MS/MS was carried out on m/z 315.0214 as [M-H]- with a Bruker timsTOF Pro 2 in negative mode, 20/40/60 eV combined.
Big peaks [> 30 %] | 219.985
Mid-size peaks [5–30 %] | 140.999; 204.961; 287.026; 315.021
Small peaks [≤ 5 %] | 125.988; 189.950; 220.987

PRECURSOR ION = C12H12ClN2O4S-
NEUTRAL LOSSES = CO (carbon monoxide) to 287.026
FORMULA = C12H13ClN2O4S
RDBE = 7
SMILES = COc1ccc(S(=O)(=O)NCCc2cnoc2)cc1Cl
